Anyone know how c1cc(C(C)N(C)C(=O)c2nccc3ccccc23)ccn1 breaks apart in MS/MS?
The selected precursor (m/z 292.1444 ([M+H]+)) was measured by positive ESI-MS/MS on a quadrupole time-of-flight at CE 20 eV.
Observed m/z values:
strong (>30%): 292.1451 [C18H18N3O+] 136.1001 [C8H12N2+]
medium (5-30%): 187.0874 [C11H11N2O+] 106.0656 [C7H8N+] 213.1026 [C13H13N2O+] 121.0767 [C7H9N2+]
weak (<5%): 135.0919 [C8H11N2+] 169.0766 [C11H9N2+] 274.1343 [C18H16N3+]
